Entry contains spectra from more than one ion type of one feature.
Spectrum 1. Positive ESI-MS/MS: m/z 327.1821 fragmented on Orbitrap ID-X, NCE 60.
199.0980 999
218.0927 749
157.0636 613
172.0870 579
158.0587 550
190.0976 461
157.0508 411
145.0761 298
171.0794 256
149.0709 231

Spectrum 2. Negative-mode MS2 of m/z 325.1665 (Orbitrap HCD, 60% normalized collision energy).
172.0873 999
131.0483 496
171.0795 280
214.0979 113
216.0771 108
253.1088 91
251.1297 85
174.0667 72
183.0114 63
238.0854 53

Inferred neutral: 326.1748 from 327.1821 as [M+H]+; 326.1738 from 325.1665 as [M-H]-
FORMULA	C18H22N4O2
FRAGMENTS	from the [M+H]+ precursor, 199.0980 C11H11N4+; 172.0870 C10H10N3+; 158.0587 C8H6N4+; 157.0636 C9H7N3+; 157.0508 C8H5N4+
SMILES	O=C(c1ccnc2nc(CC3CC3)[nH]c12)N1CCOCC12CCC2
